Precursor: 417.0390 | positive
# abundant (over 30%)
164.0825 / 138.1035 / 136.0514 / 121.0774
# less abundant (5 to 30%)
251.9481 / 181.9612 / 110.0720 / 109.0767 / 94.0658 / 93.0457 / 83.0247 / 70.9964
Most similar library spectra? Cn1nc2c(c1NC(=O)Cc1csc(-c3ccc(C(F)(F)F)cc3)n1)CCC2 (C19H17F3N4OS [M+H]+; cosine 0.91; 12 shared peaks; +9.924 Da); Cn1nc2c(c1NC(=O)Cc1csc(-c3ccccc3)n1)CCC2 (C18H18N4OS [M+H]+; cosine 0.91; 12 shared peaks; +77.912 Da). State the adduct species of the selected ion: [M+H]+. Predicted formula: C18H17BrN4OS. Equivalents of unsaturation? 12. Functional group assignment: amide; benzene ring; pyrazole; thiazole; aryl bromide. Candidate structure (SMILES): Cn1nc2c(c1NC(=O)Cc1csc(-c3cccc(Br)c3)n1)CCC2. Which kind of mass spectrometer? Bruker timsTOF Pro 2. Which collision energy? 60 eV. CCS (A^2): 257.8.
